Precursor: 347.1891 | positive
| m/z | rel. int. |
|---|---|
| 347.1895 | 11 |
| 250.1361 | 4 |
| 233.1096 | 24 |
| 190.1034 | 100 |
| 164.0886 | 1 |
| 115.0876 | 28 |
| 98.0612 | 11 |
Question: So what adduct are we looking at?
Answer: [M+H]+
Question: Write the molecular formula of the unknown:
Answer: C18H23FN4O2
Question: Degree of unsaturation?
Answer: 9
Question: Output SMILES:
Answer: CC(Cc1cn(C)c2ccc(F)cc12)NC(=O)NC1CC(=O)N(C)C1
Question: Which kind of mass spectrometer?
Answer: Bruker timsTOF Pro 2
Question: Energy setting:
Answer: 20 eV
